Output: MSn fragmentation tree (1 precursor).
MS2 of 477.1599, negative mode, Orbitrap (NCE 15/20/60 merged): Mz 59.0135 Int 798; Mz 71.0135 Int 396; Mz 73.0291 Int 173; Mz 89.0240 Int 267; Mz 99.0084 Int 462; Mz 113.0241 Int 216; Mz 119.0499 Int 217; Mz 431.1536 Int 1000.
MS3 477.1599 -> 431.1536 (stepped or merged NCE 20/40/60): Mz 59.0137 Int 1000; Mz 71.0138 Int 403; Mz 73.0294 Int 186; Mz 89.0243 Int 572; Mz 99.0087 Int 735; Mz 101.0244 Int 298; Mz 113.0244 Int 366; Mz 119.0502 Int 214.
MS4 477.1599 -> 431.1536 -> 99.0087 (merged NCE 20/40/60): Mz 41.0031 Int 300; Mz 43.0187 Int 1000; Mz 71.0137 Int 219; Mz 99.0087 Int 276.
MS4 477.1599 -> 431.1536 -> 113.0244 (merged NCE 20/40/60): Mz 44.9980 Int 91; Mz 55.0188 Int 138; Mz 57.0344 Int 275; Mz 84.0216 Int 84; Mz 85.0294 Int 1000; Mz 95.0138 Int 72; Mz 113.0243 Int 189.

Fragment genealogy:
C20H29O13- -(CH2O2)-> C19H27O11- -(C15H24O8)-> C4H3O3-
C20H29O13- -(CH2O2)-> C19H27O11- -(C14H22O8)-> C5H5O3-
{"adduct": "[M+HCOO]-", "formula": "C19H28O11", "class": "Carbohydrates and carbohydrate conjugates", "np_class": "Shikimates and Phenylpropanoids / Phenylethanoids (C6-C2) / Phenylethanoids", "smiles": "OCC1OC(OCCc2ccc(O)cc2)C(OC2OCC(O)(CO)C2O)C(O)C1O", "name": "Darendoside A"}
